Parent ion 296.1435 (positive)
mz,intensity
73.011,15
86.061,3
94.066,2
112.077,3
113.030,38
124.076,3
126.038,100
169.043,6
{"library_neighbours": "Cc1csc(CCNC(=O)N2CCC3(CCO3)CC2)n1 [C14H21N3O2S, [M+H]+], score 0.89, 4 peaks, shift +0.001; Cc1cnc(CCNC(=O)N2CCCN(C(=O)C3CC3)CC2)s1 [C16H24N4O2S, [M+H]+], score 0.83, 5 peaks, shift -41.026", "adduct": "[M+H]+", "neutral_mass": "295.1354", "formula": "C14H21N3O2S", "precursor_ion": "C14H22N3O2S+", "smiles": "Cc1csc(CCNC(=O)N2CCOCC2C2CC2)n1", "instrument": "Bruker timsTOF Pro 2", "collision_energy": "60 eV", "ccs": "167.6"}
